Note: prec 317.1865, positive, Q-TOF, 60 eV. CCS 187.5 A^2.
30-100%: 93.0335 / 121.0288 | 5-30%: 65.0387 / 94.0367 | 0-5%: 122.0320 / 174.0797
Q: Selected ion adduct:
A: [M+H]+
Q: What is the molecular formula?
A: C18H24N2O3
Q: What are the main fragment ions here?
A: 121.0288 C7H5O2+; 93.0335 C6H5O+; 65.0387 C5H5+
Q: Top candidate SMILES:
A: O=C1CCCC(CNC(=O)c2cccc(OC3CCCC3)c2)N1
